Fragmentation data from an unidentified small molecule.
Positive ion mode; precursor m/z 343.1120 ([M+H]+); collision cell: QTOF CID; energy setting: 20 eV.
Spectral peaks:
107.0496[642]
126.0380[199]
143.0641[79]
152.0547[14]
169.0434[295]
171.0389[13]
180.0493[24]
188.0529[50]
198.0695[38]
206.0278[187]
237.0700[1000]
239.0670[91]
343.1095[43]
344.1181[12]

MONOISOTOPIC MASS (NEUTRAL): 342.1038
What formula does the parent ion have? C18H19N2O3S+
For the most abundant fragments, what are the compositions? 237.0700 C11H13N2O2S+, 206.0278 C10H8NO2S+, 107.0496 C7H7O+
Assign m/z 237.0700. C11H13N2O2S+
What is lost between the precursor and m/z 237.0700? C7H6O
Notable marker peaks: 107.0496 = hydroxybenzyl
Formula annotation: C18H18N2O3S
What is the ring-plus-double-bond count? 11
Structural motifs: amide; lactam; phenol; thioether; benzene ring
SMILES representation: CC1Sc2ccc(C(=O)N(C)Cc3ccc(O)cc3)cc2NC1=O
